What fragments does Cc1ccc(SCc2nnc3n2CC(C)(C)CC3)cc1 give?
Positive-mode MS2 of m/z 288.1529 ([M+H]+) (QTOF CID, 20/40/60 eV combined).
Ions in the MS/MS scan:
intense, over 30%: 150.103 [C8H12N3+]	165.127 [C9H15N3+]	288.154 [C16H22N3S+]. moderate, 5 to 30%: 97.065 [C4H7N3+]	164.119 [C9H14N3+]. faint, up to 5%: 96.059	110.073 [C5H8N3+]	136.088 [C7H10N3+]	137.095 [C7H11N3+].
